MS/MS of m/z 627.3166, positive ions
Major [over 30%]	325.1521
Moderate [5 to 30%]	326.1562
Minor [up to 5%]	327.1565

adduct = [2M+Na]+
neutral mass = 302.1630
formula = C17H22N2O3
instrument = Bruker timsTOF Pro 2
collision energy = 60 eV
ccs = 255.7
